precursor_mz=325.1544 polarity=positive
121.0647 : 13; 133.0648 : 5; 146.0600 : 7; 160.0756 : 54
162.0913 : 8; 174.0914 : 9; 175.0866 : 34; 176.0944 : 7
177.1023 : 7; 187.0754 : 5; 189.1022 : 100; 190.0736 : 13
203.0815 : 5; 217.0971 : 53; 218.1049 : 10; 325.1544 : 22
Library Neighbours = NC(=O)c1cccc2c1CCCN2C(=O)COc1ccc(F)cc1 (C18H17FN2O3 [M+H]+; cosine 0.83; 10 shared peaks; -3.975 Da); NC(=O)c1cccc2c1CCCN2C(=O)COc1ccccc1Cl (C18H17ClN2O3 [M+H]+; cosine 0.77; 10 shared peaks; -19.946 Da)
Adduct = [M+H]+
Formula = C19H20N2O3
Precursor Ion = C19H21N2O3+
Smiles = Cc1ccc(OCC(=O)NN=C2CCOc3c(C)cccc32)cc1
Name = N'-(8-methyl-2,3-dihydro-4H-chromen-4-ylidene)-2-(4-methylphenoxy)acetohydrazide
Instrument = Orbitrap ID-X
Collision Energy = 30% (normalized)
